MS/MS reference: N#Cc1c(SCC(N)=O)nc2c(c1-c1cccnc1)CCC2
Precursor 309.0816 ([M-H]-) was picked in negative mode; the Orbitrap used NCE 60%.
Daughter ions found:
57.9753 0.04
90.0095 0.07
218.0724 0.05
233.0834 0.06
235.0990 0.14
250.0446 1.00
251.0522 0.04
